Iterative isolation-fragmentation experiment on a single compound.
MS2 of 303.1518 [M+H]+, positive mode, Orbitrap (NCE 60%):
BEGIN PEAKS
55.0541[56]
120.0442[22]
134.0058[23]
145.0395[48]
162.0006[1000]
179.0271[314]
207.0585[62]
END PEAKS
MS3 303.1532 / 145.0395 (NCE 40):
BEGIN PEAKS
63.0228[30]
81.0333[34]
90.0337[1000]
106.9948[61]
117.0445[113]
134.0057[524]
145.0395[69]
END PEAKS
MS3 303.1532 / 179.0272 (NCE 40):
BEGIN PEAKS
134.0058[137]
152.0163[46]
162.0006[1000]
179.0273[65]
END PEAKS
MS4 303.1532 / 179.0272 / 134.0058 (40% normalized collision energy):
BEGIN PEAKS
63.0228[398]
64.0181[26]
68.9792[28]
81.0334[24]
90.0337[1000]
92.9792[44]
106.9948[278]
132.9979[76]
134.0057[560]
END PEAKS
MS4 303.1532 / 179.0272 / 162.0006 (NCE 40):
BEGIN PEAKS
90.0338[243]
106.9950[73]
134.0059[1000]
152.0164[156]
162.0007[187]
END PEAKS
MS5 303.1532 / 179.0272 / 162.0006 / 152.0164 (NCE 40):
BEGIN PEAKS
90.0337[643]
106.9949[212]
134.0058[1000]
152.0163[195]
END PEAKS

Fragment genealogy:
C17H23N2OS+, minus C9H18S gives C8H5N2O+
C17H23N2OS+, minus C9H16 gives C8H7N2OS+, minus CH3NO gives C7H4NS+
C17H23N2OS+, minus C9H16 gives C8H7N2OS+, minus H3N gives C8H4NOS+
{"formula": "C17H22N2OS", "smiles": "CCSc1nc2ccccc2c(=O)n1C1CCC(C)CC1"}
